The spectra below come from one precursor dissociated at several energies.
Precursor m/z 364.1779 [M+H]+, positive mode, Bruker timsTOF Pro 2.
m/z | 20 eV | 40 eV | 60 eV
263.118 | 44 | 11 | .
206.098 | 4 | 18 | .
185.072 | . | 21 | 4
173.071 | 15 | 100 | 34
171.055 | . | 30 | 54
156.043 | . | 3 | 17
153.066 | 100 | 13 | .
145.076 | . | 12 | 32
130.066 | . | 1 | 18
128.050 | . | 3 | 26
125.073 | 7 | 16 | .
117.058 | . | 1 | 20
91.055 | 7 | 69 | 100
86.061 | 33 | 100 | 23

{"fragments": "117.058 C8H7N+, 91.055 C7H7+, 86.061 C4H8NO+", "formula": "C20H21N5O2", "smiles": "CN(C)C(=O)Cn1cc(C(=O)Nc2ccccc2Cc2ccccc2)nn1", "name": "N-(2-benzylphenyl)-1-[(dimethylcarbamoyl)methyl]-1H-1,2,3-triazole-4-carboxamide"}
